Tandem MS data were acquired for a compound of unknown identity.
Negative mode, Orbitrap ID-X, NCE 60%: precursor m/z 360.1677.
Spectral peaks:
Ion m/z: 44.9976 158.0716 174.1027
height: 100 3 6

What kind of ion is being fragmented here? [M+HCOO]-. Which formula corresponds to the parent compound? C16H21N5O2. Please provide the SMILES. C1CCN(C(=O)c2ccc3nc(C(C)(C)C)cn3n2)C1C(N)=O.
